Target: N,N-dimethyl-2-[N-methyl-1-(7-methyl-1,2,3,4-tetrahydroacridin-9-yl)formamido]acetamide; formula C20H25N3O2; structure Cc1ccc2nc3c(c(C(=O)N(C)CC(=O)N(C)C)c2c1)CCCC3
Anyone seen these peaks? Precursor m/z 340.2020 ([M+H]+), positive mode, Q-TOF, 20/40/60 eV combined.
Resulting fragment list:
180.082 : 52
181.089 : 147
194.098 : 50
196.113 : 464
198.128 : 76
224.110 : 261
225.125 : 64
240.163 : 38
340.204 : 1000
Ion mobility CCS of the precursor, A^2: 183.1
